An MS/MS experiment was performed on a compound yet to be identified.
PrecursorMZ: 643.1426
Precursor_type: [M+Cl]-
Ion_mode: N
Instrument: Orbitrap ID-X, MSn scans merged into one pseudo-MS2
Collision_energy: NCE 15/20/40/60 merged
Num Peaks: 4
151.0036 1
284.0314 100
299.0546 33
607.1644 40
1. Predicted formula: C28H32O15
2. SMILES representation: COc1ccc(-c2cc(=O)c3c(O)cc(OC4OC(COC5OC(C)C(O)C(O)C5O)C(O)C(O)C4O)cc3o2)cc1O
3. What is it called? diosmin
